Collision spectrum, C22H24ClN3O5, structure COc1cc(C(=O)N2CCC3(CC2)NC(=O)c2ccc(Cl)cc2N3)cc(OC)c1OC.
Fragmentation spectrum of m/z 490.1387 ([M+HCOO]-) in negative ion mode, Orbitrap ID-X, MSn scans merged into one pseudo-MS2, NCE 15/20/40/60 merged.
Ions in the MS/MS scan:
# HIGH [30-100%]
41.998 [CNO-] 205.017 [C10H6ClN2O-] 210.077 [C10H12NO4-] 221.049 [C11H10ClN2O-] 233.048 [C12H10ClN2O-] 444.133 [C22H23ClN3O5-]
# MID [5-30%]
170.049 190.043 [C11H9ClN-] 192.009 192.022 [C10H7ClNO-] 193.017 [C9H6ClN2O-] 204.022 [C11H7ClNO-] 206.038 [C11H9ClNO-] 215.038 [C12H8ClN2-] 216.022 [C12H7ClNO-] 217.030
